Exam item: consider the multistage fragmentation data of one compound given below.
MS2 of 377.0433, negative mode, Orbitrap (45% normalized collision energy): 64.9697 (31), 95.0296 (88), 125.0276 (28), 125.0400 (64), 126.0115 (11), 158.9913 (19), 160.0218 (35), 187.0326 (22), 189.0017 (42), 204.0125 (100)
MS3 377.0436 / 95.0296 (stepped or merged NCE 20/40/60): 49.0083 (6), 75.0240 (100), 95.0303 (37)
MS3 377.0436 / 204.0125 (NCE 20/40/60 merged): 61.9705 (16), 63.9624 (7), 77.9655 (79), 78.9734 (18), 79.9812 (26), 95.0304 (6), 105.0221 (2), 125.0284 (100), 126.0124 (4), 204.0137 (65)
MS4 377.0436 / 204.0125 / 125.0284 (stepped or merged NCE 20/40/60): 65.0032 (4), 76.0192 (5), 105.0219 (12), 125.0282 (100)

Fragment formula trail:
C17H14FN2O3S2-, minus C11H10N2O3S2 gives C6H4F-
Anyone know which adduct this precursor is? [M-H]-
Determine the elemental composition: C17H15FN2O3S2
Top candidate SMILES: COc1ccc(F)cc1S(=O)(=O)NCc1cccnc1-c1ccsc1
